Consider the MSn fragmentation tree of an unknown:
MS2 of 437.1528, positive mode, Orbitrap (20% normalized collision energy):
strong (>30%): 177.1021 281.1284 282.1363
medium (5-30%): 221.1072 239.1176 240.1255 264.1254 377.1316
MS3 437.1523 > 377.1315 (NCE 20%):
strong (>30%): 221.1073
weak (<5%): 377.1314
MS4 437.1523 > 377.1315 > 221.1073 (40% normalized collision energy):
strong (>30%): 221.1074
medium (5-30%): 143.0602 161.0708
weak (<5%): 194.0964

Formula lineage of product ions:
C24H25N2O4S+ -(C2H4O2)-> C22H21N2O2S+ -(C7H8O2S)-> C15H13N2+
{"adduct": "[M+H]+", "formula": "C24H24N2O4S", "smiles": "CC(=O)Nc1ccc(C)cc1N(CC(=O)c1ccccc1)S(=O)(=O)c1ccc(C)cc1"}
